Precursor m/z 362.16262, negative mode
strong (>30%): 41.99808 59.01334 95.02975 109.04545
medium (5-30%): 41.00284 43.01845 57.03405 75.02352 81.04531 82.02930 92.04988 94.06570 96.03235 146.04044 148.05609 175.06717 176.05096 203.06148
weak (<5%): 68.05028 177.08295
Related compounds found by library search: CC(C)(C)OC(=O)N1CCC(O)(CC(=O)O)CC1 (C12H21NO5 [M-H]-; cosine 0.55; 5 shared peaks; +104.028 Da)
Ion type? [M-H]-
Candidate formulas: C17H22FN5O3 (-2.1 ppm), C20H29NOS2 (+2.3 ppm), C17H25ClF3N3 (+2.7 ppm); 30 CHNOPSFCl formulas within 5 ppm
Determine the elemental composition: C17H22FN5O3
Top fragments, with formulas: 109.04545 C7H6F-; 95.02975 C6H4F-; 59.01334 C2H3O2-
Notable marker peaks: 41.99808 = cyanate
Can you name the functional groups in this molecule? alcohol, urea, benzene ring, morpholine, aryl fluoride
Give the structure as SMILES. N1(C(=O)Nc2nnn(Cc3cccc(F)c3)c2C)CC(C)OC(CO)C1
Instrument: Orbitrap ID-X
Energy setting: 60% (normalized)
